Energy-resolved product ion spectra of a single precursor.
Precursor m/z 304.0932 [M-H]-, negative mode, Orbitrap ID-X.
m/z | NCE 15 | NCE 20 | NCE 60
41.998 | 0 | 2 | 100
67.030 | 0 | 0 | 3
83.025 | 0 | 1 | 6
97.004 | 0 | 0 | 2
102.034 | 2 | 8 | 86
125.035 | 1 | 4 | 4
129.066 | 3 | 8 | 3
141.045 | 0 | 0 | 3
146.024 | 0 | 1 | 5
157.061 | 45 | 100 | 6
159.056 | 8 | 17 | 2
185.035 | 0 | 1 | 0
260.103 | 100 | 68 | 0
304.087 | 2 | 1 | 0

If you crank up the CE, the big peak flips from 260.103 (C13H14N3O3-) to 41.998 (CNO-).
Q: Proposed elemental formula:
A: C14H15N3O5
Q: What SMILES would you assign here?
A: COCCNC(=O)Cn1nc(C(=O)O)c2ccccc2c1=O
